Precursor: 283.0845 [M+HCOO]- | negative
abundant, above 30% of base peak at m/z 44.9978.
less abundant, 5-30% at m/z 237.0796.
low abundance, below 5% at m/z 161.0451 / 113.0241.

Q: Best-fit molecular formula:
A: C9H18O5S
Q: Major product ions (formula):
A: 237.0796 C9H17O5S-, 161.0451 C6H9O5-
Q: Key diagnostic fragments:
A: 113.0241 = hexuronic-acid or hexose ring fragment
Q: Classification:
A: Carbohydrates and carbohydrate conjugates
Q: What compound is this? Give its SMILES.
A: CC(C)SC1OC(CO)C(O)C(O)C1O
Q: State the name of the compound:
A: IPTG
Q: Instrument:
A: Orbitrap ID-X
Q: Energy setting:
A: NCE 20%
